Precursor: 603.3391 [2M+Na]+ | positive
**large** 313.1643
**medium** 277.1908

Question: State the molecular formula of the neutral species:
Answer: C15H22N4O2
Question: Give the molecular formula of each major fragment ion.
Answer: 313.1643 C15H22N4NaO2+
Question: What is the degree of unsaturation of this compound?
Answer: 7
Question: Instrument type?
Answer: Bruker timsTOF Pro 2
Question: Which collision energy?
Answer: 20 eV
Question: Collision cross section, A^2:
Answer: 250.1
